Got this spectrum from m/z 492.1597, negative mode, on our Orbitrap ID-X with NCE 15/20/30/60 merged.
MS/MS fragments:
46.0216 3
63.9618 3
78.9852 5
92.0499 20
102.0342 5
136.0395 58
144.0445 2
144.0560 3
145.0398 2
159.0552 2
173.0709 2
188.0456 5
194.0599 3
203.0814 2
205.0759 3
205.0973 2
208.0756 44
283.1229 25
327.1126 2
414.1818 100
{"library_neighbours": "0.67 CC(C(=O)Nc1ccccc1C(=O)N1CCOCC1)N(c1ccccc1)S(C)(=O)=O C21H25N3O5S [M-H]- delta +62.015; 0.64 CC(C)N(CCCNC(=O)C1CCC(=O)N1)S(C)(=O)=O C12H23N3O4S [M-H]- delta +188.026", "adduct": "[M-H]-", "neutral_mass": "493.1671", "candidate_formulas": "C26H27N3O5S (-0.3 ppm), C14H28FN5O13 (+0.4 ppm), C19H30ClF5N3O2P (-3.0 ppm); 158 CHNOPSFCl formulas within 5 ppm", "formula": "C26H27N3O5S", "fragments": "283.1229 C20H15N2-, 102.0342 C7H4N-, 92.0499 C6H6N-, 78.9852 CH3O2S-", "rdbe": "15", "smiles": "CS(=O)(=O)N(Cc1ccccc1)c1ccccc1C(=O)Nc1ccccc1C(=O)N1CCOCC1"}
